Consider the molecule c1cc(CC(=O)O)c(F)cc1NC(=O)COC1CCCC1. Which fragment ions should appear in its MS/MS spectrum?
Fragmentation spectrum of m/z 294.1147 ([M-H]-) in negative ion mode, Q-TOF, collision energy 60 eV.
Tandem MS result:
{"MZ": [144.0441,116.0482,102.0366,160.0390,163.0385,95.0314,148.0426,120.0447,124.0544,78.0342,104.0479,102.0334], "i": [1.000,0.503,0.276,0.254,0.220,0.217,0.210,0.192,0.168,0.150,0.143,0.140]}
